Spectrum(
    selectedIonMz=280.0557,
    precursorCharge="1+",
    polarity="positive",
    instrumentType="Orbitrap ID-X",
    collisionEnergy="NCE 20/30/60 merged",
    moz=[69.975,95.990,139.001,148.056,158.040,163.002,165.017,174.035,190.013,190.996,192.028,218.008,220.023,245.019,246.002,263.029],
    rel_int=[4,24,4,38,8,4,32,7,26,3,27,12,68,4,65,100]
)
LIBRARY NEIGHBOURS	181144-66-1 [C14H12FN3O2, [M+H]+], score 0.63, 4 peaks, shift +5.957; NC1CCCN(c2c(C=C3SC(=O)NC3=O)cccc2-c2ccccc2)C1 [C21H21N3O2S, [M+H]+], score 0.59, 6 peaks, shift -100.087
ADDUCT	[M+H]+
FORMULA	C12H10FN3O2S
FRAGMENTS	263.029 C12H8FN2O2S+; 246.002 C12H5FNO2S+; 220.023 C11H7FNOS+
GROUPS	amide, urea, benzene ring, thiophene, aryl fluoride
SMILES	NC(=O)Nc1sc(-c2ccc(F)cc2)cc1C(N)=O
NAME	TPCA-1
